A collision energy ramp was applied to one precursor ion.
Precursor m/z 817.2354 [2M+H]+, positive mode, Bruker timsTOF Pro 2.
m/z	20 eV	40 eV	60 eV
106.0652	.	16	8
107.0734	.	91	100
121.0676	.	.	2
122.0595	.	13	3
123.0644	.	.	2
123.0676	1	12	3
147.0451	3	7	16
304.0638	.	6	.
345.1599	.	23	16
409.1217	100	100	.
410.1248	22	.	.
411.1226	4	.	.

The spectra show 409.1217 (C22H21N2O4S+) as the strongest signal at low energy, with 107.0734 (C7H9N+) taking its place at high energy.
Which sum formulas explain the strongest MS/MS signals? 409.1217 C22H21N2O4S+, 147.0451 C9H7O2+, 122.0595 C7H8NO+, 107.0734 C7H9N+, 106.0652 C7H8N+
Formula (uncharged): C22H20N2O4S
Deduced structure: CN(c1ccccc1)S(=O)(=O)c1cccc(NC(=O)c2ccc3c(c2)CCO3)c1
Putative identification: N-{3-[methyl(phenyl)sulfamoyl]phenyl}-2,3-dihydro-1-benzofuran-5-carboxamide
